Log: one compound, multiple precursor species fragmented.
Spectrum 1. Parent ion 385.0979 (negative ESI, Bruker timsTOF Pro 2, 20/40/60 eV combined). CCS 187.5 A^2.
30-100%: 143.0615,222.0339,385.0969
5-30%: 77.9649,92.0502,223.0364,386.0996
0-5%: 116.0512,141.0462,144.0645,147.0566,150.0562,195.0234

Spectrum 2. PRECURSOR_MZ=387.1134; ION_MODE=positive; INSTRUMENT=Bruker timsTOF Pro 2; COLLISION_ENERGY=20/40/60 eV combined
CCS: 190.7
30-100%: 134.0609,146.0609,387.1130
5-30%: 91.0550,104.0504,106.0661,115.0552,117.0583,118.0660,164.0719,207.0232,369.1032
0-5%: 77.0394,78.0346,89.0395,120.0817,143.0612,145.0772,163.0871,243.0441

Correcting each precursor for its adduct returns 386.1052 from 385.0979 as [M-H]-; 386.1061 from 387.1134 as [M+H]+.
FORMULA: C18H18N4O4S
FRAGMENTS: from the [M-H]- precursor, 222.0339 C9H8N3O2S-, 195.0234 C8H7N2O2S-, 143.0615 C9H7N2-, 92.0502 C6H6N-, 77.9649 NO2S-
SMILES: O=C(O)C(CNS(=O)(=O)c1cnn(-c2ccccc2)c1)Cc1ccccn1
